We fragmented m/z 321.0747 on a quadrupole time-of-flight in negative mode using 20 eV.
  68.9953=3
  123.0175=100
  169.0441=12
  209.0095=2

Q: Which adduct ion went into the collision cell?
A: [M-H]-
Q: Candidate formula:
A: C10H13F3N6OS
Q: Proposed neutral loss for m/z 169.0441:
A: C3H3F3N4
Q: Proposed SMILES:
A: CC(C)c1noc(C(C)Sc2nnnn2CC(F)(F)F)n1
